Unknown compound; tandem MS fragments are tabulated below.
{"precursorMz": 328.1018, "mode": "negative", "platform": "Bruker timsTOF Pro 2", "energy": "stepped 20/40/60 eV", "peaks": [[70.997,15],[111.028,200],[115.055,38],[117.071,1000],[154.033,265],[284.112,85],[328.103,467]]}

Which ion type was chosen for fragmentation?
[M-H]-
Fragmentation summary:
284.112 C17H18NOS-, 154.033 C7H8NOS-, 117.071 C9H9-, 115.055 C9H7-, 111.028 C6H7S-
Losses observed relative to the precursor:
CO2 (carbon dioxide) to 284.112
From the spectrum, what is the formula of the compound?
C18H19NO3S
Can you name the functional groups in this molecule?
carboxylic acid, amide, benzene ring, pyrrolidine, thiophene
Identify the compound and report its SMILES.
Cc1cc(C(=O)N2CC(C(=O)O)C(c3ccccc3)C2)sc1C
